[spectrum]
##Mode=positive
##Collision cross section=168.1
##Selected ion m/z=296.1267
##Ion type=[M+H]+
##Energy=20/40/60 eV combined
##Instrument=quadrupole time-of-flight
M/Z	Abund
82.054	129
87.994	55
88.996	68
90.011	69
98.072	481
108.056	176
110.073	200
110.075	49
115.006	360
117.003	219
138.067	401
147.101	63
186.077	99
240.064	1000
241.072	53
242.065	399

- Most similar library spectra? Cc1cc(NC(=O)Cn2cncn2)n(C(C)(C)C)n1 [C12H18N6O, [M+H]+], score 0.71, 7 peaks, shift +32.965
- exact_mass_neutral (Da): 295.1200
- Composition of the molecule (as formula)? C13H18ClN5O
- Peak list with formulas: 240.064 C9H11ClN5O+; 115.006 C4H4ClN2+; 110.073 C5H8N3+; 108.056 C5H6N3+; 98.072 C4H8N3+
- Report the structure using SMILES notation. Cc1cc(NC(=O)Cn2cc(Cl)cn2)n(C(C)(C)C)n1
- Molecule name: N-(1-tert-butyl-3-methyl-1H-pyrazol-5-yl)-2-(4-chloro-1H-pyrazol-1-yl)acetamide
